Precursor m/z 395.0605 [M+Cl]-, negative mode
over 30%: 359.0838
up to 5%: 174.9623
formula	C15H21ClN2O4S
neutral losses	ClH (hydrogen chloride) to 359.0838
groups	amide, alcohol, sulfonamide, benzene ring, aryl chloride
smiles	CC(NS(=O)(=O)c1ccc(Cl)cc1)C(=O)NCC1(O)CCCC1
instrument	Orbitrap ID-X
collision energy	NCE 20%
